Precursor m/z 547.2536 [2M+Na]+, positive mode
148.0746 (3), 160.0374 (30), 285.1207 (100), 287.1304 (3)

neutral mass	262.1317
formula	C14H18N2O3
smiles	Cc1cccc(C(=O)N(CC(C)C(=O)O)C2CC2)n1
instrument	Bruker timsTOF Pro 2
collision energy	stepped 20/40/60 eV
ccs	220.1
